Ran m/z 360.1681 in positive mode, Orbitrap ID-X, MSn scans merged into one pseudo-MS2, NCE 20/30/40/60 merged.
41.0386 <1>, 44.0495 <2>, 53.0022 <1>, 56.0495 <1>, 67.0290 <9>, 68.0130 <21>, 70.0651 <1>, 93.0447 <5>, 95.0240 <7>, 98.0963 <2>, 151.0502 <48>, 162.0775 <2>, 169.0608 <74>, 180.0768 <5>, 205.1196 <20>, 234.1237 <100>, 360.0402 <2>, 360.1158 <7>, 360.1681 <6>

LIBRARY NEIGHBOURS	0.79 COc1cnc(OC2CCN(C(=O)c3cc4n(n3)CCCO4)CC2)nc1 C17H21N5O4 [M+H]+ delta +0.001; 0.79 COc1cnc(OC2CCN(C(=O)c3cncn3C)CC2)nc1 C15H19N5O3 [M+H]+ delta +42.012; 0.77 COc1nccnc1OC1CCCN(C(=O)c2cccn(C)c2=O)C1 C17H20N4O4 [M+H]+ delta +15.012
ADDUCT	[M+H]+
CANDIDATE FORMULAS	C14H28ClF2N3OS (-0.4 ppm), C12H24F3N5O2S (+1.5 ppm), C17H21N5O4 (+4.1 ppm); 30 CHNOPSFCl formulas within 5 ppm
FORMULA	C17H21N5O4
FRAGMENTS	234.1237 C12H16N3O2+; 180.0768 C8H10N3O2+; 151.0502 C7H7N2O2+; 95.0240 C4H3N2O+; 93.0447 C5H5N2+; 68.0130 C3H2NO+; 67.0290 C3H3N2+
GROUPS	amide, methoxy, piperidine, pyrazole
SMILES	COc1cncc(OC2CCCN(C(=O)c3cc4n(n3)CCCO4)C2)n1
